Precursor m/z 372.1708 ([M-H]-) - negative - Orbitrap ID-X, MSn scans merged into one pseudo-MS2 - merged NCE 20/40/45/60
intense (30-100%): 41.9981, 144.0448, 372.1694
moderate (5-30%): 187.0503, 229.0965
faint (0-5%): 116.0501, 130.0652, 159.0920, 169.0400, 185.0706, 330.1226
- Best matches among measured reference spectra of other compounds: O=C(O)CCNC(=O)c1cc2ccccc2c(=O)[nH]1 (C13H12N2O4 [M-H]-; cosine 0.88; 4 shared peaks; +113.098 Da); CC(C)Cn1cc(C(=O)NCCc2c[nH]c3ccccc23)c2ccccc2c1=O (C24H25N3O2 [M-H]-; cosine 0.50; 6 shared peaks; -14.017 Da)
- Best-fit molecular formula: C23H23N3O2
- Fragmentation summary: 330.1226 C20H16N3O2-, 229.0965 C13H13N2O2-, 187.0503 C10H7N2O2-, 159.0920 C10H11N2-, 144.0448 C9H6NO-, 41.9981 CNO-
- Molecule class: Isoquinolones and derivatives
- 2D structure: CC(C)n1cc(C(=O)NCCc2c[nH]c3ccccc23)c2ccccc2c1=O
